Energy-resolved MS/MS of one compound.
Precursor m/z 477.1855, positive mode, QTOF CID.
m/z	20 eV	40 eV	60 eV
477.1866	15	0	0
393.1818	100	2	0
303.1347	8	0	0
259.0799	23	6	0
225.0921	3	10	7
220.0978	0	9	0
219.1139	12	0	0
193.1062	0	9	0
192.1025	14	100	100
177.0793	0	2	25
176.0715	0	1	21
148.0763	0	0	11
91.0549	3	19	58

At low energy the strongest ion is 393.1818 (C23H25N2O4+), but at high energy 192.1025 (C11H14NO2+) outgrows it.
- Anyone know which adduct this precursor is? [M+H]+
- Main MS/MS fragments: 393.1818 C23H25N2O4+, 259.0799 C15H15O2S+, 219.1139 C12H15N2O2+, 192.1025 C11H14NO2+, 177.0793 C10H11NO2+, 176.0715 C10H10NO2+, 148.0763 C9H10NO+, 91.0549 C7H7+
- State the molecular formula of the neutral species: C27H28N2O4S
- So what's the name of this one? 1-benzyl-4-[6,7-dimethoxy-1-(thiophen-2-yl)-1,2,3,4-tetrahydroisoquinoline-2-carbonyl]pyrrolidin-2-one
- 2D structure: COc1cc2c(cc1OC)C(c1cccs1)N(C(=O)C1CC(=O)N(Cc3ccccc3)C1)CC2
